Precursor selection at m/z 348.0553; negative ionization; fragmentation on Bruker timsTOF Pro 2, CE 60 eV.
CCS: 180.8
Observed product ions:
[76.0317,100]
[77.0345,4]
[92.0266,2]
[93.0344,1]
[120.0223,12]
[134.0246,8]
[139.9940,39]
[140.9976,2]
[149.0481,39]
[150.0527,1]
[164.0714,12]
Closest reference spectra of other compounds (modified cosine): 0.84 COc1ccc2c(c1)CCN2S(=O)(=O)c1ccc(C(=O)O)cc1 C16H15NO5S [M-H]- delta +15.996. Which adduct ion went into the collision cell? [M-H]-. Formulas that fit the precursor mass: C14H15ClF3N3S (-0.4 ppm), C16H15NO6S (+1.6 ppm), C16H13ClF5N (-8.9 ppm), C10H13F2N7OS2 (+9.9 ppm); 104 CHNOPSFCl formulas within 10 ppm. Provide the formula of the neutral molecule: C16H15NO6S. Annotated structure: COc1ccc2c(c1)N(S(=O)(=O)c1ccc(C(=O)O)cc1)CCO2. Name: 4-[(6-methoxy-3,4-dihydro-2H-1,4-benzoxazin-4-yl)sulfonyl]benzoic acid.
